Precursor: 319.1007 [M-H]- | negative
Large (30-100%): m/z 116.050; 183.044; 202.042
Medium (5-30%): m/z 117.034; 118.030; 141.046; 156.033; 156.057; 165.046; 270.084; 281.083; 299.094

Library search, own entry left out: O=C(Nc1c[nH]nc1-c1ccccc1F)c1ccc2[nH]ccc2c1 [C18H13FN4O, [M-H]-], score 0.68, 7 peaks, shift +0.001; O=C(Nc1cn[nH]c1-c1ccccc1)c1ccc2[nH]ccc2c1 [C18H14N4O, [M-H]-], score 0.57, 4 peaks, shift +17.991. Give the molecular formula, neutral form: C18H13FN4O. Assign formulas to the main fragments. 202.042 C10H5FN3O-, 183.044 C10H5N3O-, 116.050 C8H6N-. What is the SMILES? Cc1c(C#N)cccc1C(=O)Nc1cn[nH]c1-c1ccccc1F. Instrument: Bruker timsTOF Pro 2. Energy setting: 40 eV. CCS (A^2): 174.9.
